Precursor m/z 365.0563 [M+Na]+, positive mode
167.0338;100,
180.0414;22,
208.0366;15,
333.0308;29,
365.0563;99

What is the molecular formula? C17H14N2O4S. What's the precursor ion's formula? C17H14N2NaO4S+. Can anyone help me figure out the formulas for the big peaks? 333.0308 C16H10N2NaO3S+, 208.0366 C11H7NNaO2+, 180.0414 C10H7NNaO+. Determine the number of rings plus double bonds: 12. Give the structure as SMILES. COC(=O)c1sccc1NC(=O)COc1cccc2cccnc12. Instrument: Orbitrap ID-X. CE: 30% (normalized).
